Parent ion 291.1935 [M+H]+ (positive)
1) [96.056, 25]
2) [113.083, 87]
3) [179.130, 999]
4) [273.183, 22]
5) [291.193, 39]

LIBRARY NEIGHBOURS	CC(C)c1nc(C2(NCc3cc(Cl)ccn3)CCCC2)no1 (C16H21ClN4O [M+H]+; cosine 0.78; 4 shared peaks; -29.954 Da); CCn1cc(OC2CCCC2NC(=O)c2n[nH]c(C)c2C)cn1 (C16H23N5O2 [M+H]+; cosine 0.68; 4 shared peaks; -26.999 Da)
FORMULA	C14H22N6O
FRAGMENTS	179.130 C9H15N4+; 113.083 C4H9N4+
SMILES	Cc1n[nH]c(CNC2(c3noc(C(C)C)n3)CCCC2)n1
INSTRUMENT	Bruker timsTOF Pro 2
COLLISION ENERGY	20 eV
CCS	173.4
